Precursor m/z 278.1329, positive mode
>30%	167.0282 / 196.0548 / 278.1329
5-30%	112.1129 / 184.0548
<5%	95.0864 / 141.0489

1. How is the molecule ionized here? [M+H]+
2. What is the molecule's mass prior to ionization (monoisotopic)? 277.1249
3. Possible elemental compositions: C14H19N3OS (+2.7 ppm), C12H24NO2PS (-3.3 ppm), C19H16FN (-3.8 ppm), C16H17F2NO (-7.9 ppm); 21 CHNOPSFCl formulas within 10 ppm
4. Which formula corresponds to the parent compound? C14H19N3OS
5. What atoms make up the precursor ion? C14H20N3OS+
6. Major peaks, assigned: 196.0548 C8H10N3OS+; 184.0548 C7H10N3OS+; 167.0282 C7H7N2OS+; 112.1129 C7H14N+
7. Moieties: urea, thioether, pyridine, piperidine, pyrrolidine
8. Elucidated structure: CSc1ccc(NC(=O)N2CC3C(C2)C3(C)C)nc1
9. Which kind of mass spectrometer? Bruker timsTOF Pro 2
10. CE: 20 eV
11. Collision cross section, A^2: 168.0
